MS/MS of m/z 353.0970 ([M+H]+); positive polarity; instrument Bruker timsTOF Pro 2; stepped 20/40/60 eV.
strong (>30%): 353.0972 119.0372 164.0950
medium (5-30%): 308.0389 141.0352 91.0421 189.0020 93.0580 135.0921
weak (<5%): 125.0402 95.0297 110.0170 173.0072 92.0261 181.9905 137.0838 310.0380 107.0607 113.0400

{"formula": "C16H17FN2O4S", "smiles": "S(=O)(=O)(Nc1ccc(C(=O)NCC)cc1)c1ccc(OC)cc1F"}
